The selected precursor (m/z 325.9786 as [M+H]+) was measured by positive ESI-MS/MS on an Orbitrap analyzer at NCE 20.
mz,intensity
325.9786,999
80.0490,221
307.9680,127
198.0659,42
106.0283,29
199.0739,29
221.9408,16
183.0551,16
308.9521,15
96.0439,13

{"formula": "C11H8IN3O", "fragments": "307.9680 C11H7IN3+; 198.0659 C11H8N3O+; 80.0490 C5H6N+", "rdbe": "9", "smiles": "O=C(Nc1ccc(I)cn1)c1cccnc1", "name": "N-(5-iodopyridin-2-yl)pyridine-3-carboxamide"}
